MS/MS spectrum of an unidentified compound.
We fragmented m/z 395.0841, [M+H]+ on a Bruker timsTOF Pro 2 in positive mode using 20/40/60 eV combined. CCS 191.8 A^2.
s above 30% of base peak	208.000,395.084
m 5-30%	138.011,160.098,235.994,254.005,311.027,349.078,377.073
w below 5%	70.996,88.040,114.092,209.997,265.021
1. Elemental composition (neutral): C18H19ClN2O4S
2. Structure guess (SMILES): O=C(O)CN(C(=O)Cc1csc(-c2ccccc2Cl)n1)C1CCOCC1
